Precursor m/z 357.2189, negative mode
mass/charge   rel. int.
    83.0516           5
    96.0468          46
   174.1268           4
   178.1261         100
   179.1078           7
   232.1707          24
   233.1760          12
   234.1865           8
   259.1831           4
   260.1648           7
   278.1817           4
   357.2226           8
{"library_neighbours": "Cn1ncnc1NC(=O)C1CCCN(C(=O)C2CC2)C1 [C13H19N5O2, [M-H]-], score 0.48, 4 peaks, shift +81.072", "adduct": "[M-H]-", "formula": "C21H30N2O3", "groups": "amide, furan", "smiles": "CC(C)C(NC(=O)C12CC3CC(CC(C3)C1)C2)C(=O)NCc1ccoc1", "instrument": "Bruker timsTOF Pro 2", "collision_energy": "60 eV", "ccs": "192.3"}
